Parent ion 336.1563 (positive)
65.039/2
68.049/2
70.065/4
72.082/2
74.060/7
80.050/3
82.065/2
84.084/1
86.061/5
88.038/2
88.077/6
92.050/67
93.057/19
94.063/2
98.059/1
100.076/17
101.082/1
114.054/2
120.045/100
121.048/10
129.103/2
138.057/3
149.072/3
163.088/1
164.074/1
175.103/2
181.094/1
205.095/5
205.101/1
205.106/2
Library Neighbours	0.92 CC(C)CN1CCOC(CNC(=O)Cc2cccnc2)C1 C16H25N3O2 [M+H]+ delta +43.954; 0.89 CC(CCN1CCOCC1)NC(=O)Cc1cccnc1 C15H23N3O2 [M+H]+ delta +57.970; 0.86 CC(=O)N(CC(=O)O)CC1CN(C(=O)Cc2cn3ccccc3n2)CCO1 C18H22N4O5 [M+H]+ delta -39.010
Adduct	[M+H]+
Neutral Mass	335.1481
Formula	C16H21N3O5
Precursor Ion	C16H22N3O5+
Fragments	120.045 C7H6NO+, 100.076 C5H10NO+, 92.050 C6H6N+, 88.077 C4H10NO+, 74.060 C3H8NO+
Diagnostic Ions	100.076 = methylene-morpholinium
Smiles	CC(=O)N(CC(=O)O)CC1CN(C(=O)Cc2cccnc2)CCO1
Instrument	Bruker timsTOF Pro 2
Collision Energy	60 eV
Ccs	168.6
